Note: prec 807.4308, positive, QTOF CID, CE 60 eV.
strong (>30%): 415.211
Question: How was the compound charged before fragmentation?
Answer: [2M+Na]+
Question: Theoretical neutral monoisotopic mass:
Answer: 392.2212
Question: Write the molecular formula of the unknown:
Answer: C23H28N4O2
